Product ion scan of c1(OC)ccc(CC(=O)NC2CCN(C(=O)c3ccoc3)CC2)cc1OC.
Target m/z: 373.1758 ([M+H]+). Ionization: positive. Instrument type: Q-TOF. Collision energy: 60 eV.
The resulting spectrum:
mz,intensity,formula
95.013,100,C5H3O2+
151.076,48,C9H11O2+
107.050,17,C7H7O+
135.045,6,C8H7O2+
91.055,5,C7H7+
106.042,4,C7H6O+
178.087,3,C10H12NO2+
90.047,3,C7H6+
79.054,2,C6H7+
77.038,2,C6H5+
80.062,2,C6H8+
Ion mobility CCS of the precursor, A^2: 176.6
